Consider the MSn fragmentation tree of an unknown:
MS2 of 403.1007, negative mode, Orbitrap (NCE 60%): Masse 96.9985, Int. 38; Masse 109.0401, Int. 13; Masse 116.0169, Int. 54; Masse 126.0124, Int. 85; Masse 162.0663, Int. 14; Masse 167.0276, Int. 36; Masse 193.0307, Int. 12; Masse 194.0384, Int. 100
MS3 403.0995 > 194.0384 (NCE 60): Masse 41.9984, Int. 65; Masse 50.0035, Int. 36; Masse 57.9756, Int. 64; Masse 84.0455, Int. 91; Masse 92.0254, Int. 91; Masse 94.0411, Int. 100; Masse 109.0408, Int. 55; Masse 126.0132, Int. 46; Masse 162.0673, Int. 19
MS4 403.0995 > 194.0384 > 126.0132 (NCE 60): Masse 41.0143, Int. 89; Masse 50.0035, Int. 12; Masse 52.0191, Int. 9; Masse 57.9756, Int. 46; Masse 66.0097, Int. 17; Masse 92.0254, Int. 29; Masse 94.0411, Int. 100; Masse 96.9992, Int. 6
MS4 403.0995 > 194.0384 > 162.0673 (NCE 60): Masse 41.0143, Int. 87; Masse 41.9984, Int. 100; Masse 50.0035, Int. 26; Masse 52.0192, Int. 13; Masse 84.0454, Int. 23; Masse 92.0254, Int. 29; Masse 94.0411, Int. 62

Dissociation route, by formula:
C19H20ClN4O2S- -(C9H11N3OS)-> C10H9ClNO-
- Name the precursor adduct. [M-H]-
- Top-ranked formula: C19H21ClN4O2S
- Output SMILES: O=C(CCCSc1ccc(NC(=O)C2CC2)nn1)NCc1ccccc1Cl
